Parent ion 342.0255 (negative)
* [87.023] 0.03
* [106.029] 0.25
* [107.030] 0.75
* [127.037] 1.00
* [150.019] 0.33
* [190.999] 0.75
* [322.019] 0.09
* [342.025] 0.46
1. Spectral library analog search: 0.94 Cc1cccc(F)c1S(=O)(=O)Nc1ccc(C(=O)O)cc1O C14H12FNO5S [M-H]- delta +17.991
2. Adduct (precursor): [M-H]-
3. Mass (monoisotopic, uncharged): 343.0326
4. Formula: C14H11F2NO5S
5. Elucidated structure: Cc1cc(S(=O)(=O)Nc2ccc(C(=O)O)cc2O)c(F)cc1F
6. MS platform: Bruker timsTOF Pro 2
7. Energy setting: 20/40/60 eV combined
8. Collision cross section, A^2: 179.7
